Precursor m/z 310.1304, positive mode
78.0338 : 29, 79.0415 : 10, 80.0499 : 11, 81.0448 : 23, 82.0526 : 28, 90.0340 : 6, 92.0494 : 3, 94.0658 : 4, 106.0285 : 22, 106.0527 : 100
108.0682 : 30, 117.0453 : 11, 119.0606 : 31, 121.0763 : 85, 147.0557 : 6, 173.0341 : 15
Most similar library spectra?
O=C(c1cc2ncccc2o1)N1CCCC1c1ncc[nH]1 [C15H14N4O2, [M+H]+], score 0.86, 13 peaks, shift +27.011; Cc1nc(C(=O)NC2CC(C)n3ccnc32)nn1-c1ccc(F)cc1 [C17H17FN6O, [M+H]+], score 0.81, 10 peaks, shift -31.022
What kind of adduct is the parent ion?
[M+H]+
Formula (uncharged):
C16H15N5O2
State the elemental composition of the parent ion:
C16H16N5O2+
Key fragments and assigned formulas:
121.0763 C7H9N2+; 119.0606 C7H7N2+; 106.0527 C6H6N2+
What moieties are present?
amide, pyridine, pyrrolidine, imidazole
Q: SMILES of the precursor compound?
O=C(c1cc(-c2cccnc2)on1)N1CCCC1c1ncc[nH]1
MS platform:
Bruker timsTOF Pro 2
Which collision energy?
60 eV
Collision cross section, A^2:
177.3
